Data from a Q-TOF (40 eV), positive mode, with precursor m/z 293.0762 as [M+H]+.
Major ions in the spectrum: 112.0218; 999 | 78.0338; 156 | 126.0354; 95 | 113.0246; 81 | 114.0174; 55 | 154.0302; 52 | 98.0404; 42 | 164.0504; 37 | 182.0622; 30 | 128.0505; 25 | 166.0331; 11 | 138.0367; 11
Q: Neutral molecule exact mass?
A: 292.0682
Q: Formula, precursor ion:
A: C14H14FN2O2S+
Q: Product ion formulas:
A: 164.0504 C9H7FNO+; 154.0302 C7H5FNO2+; 126.0354 C6H5FNO+; 112.0218 C5H6NS+; 98.0404 C5H5FN+; 78.0338 C5H4N+
Q: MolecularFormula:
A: C14H13FN2O2S
Q: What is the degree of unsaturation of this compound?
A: 9
Q: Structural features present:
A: amide, phenol, thioether, benzene ring, pyridine, aryl fluoride
Q: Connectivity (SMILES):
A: O=C(CCSc1ccccn1)Nc1cc(F)ccc1O
Q: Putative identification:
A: N-(5-fluoro-2-hydroxyphenyl)-3-(pyridin-2-ylsulfanyl)propanamide
